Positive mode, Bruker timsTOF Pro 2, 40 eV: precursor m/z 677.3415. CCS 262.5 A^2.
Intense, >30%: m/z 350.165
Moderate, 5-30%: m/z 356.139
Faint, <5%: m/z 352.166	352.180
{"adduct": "[2M+Na]+", "formula": "C16H23F2N3O2"}
